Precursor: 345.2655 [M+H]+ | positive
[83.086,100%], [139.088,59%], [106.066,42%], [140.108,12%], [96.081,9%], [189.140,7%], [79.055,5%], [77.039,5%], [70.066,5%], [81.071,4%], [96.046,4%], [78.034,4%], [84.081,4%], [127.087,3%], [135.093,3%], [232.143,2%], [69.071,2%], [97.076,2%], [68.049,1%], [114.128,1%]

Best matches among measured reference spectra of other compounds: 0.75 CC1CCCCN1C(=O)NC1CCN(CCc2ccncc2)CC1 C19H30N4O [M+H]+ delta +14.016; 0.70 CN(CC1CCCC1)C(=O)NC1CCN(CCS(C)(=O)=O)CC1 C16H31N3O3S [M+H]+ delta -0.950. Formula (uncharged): C20H32N4O. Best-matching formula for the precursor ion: C20H33N4O+. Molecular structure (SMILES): CN(C(=O)NC1CCN(CCc2ccncc2)CC1)C1CCCCC1. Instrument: Bruker timsTOF Pro 2. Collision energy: 60 eV. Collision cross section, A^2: 184.5.
